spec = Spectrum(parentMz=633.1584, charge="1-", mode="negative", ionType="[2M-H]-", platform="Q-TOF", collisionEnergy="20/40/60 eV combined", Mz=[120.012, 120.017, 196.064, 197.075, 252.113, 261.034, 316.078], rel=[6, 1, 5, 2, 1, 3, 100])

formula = C15H15N3O3S
rdbe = 10
smiles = C=CCNS(=O)(=O)c1cccc(C(=O)Nc2ccncc2)c1
